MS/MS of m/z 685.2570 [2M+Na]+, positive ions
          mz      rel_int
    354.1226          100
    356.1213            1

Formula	C17H18FN3O3
Fragments	354.1226 C17H18FN3NaO3+
Instrument	Bruker timsTOF Pro 2
Collision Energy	stepped 20/40/60 eV
Ccs	254.9
